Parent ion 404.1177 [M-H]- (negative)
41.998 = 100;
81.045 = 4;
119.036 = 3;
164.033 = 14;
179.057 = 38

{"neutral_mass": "405.1249", "candidate_formulas": "C18H17F2N5O4 (+0.3 ppm), C19H21FN3O4P (-1.0 ppm), C15H21ClF5N3O2 (+1.8 ppm); 75 CHNOPSFCl formulas within 5 ppm", "formula": "C18H17F2N5O4", "precursor_ion": "C18H16F2N5O4-", "fragments": "179.057 C7H7N4O2-, 81.045 C4H5N2-, 41.998 CNO-", "smiles": "Cn1ccnc1C1(CNC(=O)c2ccc(OC3CC3(F)F)cc2)NC(=O)NC1=O", "instrument": "Orbitrap ID-X", "collision_energy": "NCE 60"}
